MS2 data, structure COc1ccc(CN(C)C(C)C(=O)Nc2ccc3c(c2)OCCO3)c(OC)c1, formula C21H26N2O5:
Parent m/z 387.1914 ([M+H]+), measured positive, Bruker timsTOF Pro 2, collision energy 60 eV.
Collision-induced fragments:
121.0651 = 100 <C8H9O+> / 91.0542 = 39 <C7H7+> / 151.0758 = 30 <C9H11O2+> / 77.0385 = 17 <C6H5+> / 78.0459 = 7 <C6H6+> / 106.0416 = 5 <C7H6O+>
Ion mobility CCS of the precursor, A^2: 197.1
